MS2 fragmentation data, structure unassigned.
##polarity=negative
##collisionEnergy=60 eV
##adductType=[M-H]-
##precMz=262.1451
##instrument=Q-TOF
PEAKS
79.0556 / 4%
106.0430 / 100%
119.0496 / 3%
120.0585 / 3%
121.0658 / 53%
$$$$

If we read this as [M-H]-, the neutral should be 262.1451 + 1.0073 = 263.1524 Da.
Candidates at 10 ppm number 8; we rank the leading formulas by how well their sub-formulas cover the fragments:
C15H21NO3 +0.9 ppm, 100%
C9H22N5O2P +4.8 ppm, 100%
C8H18FN7O2 +6.7 ppm, 100%
C8H21N7OS -1.7 ppm, 98%
Result: C15H21NO3 (+0.9 ppm, RDBE 6). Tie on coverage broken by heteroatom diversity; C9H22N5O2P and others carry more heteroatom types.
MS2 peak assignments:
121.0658 C8H9O-, loss of C7H11NO2
119.0496 C8H7O-, loss of C7H13NO2
106.0430 C7H6O-, loss of C8H14NO2
79.0556 C6H7-, loss of C9H13NO3
Bond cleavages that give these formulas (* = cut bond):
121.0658 *Cc1ccc(C)c(O)c1
119.0496 *Cc1ccc(C)c(O)c1
106.0430 *c1ccc(C)c(O)c1
79.0556 *C1CCC(*)CC1
Identified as N(C(=O)Cc1ccc(C)c(O)c1)C1CCC(O)CC1 (molecular formula C15H21NO3).
